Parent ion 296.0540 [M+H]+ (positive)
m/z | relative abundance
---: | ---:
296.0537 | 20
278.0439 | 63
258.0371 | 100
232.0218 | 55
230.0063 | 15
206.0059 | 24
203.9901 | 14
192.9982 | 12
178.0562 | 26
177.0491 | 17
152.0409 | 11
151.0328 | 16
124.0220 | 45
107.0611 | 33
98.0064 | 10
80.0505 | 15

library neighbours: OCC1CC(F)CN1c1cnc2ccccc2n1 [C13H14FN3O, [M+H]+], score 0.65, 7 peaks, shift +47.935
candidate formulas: C9H14FN3O3S2 (+2.2 ppm), C12H10F5NS (+4.4 ppm), C9H9ClF3N5O (+6.6 ppm), C10H15FNO4PS (+8.1 ppm); 55 CHNOPSFCl formulas within 10 ppm
formula: C9H14FN3O3S2
groups: alcohol; sulfonamide; pyrrolidine; thiazole
smiles: Cc1nc(N2CC(F)CC2CO)sc1S(N)(=O)=O
instrument: Bruker timsTOF Pro 2
collision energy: 40 eV
ccs: 162.3
